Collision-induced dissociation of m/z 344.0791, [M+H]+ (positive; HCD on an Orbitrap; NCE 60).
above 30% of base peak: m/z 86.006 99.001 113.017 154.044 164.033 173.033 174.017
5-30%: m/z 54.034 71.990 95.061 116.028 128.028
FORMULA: C13H12F3N5OS
SMILES: Cc1nnc(N2CC(NC(=O)c3ccc(C(F)(F)F)nc3)C2)s1
NAME: N-[1-(5-Methyl-1,3,4-thiadiazol-2-yl)azetidin-3-yl]-6-(trifluoromethyl)pyridine-3-carboxamide
